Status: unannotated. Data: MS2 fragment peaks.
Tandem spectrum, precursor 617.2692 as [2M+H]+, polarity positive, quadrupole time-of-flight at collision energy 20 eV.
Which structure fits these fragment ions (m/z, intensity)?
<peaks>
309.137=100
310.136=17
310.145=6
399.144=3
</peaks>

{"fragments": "309.137 C14H21N4O2S+", "formula": "C14H20N4O2S", "rdbe": "7", "smiles": "Cc1csc(C(NC(=O)NC2CCN(C)C2=O)C2CC2)n1"}
